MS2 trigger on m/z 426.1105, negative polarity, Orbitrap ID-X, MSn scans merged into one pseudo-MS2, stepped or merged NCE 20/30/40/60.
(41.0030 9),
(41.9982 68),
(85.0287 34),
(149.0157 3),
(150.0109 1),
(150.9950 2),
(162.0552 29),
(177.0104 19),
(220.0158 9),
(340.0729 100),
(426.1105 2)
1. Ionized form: [M-H]-
2. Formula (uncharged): C23H22ClNO5
3. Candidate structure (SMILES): CC(C)(Oc1ccc(CCNC(=O)c2ccc(-c3ccc(Cl)cc3)o2)cc1)C(=O)O
